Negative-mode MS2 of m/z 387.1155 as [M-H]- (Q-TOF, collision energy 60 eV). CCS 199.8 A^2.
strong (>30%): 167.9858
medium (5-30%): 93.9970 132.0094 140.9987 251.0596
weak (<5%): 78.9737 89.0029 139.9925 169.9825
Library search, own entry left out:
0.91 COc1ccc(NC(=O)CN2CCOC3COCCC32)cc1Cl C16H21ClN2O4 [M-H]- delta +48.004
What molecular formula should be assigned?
C17H25ClN2O4S
DBE:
6
2D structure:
CC(C)COc1ccc(NC(=O)C2CCN(S(C)(=O)=O)CC2)cc1Cl
